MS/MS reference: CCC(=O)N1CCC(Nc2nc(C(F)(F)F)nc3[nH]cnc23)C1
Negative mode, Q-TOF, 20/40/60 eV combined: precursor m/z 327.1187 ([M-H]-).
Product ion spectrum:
ProductMz|intensity|assignment
327.120|100|C13H14F3N6O-
202.035|32|C6H3F3N5-
201.028|23|
132.032|22|
271.093|19|C10H10F3N6-
254.067|8|C10H7F3N5-
242.067|5|C9H7F3N5-
107.037|4|
228.051|4|C8H5F3N5-
117.021|3|C5HN4-
CCS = 174.5
